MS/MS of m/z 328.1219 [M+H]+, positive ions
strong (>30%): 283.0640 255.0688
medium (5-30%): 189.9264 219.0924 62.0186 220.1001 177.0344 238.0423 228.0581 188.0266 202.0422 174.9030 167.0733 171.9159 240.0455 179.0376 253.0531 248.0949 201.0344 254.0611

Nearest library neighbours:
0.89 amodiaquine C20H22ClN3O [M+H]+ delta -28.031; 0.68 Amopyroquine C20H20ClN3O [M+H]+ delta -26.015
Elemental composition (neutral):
C18H18ClN3O
Q: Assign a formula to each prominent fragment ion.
283.0640 C16H12ClN2O+; 255.0688 C15H12ClN2+; 238.0423 C15H9ClN+; 220.1001 C15H12N2+; 219.0924 C15H11N2+
Detected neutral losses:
C2H7N (dimethylamine or ethylamine) to 283.0640
Propose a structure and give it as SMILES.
CCNCc1cc(Nc2ccnc3cc(Cl)ccc23)ccc1O
Proper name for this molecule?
desethylamodiaquine
Which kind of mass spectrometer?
Orbitrap ID-X
CE:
NCE 60
